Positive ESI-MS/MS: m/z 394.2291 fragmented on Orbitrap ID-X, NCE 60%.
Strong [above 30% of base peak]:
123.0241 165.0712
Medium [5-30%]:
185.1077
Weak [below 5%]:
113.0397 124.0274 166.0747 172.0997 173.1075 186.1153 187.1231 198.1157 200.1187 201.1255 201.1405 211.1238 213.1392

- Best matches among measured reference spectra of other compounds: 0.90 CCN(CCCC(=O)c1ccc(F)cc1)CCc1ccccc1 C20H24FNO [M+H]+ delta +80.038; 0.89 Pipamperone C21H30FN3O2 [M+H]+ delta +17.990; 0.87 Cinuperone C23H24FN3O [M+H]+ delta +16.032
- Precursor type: [M+H]+
- Formulas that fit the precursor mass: C24H28FN3O (+0.5 ppm), C18H33ClF5N (-0.9 ppm), C14H26F3N9O (+1.5 ppm), C16H32FN5O3S (+2.1 ppm), C21H29F2N3O2 (-2.4 ppm); 26 CHNOPSFCl formulas within 5 ppm
- Suggest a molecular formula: C24H28FN3O
- From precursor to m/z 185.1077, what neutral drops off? C12H16FNO
- Ontology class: Organic oxygen compounds > Organooxygen compounds > Carbonyl compounds
- Functional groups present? ketone; tertiary amine; aniline nitrogen; benzene ring; piperidine; aryl fluoride
- Assigned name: lumateperone
- Connectivity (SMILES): CN1CCN2c3c(cccc31)C1CN(CCCC(=O)c3ccc(F)cc3)CCC12
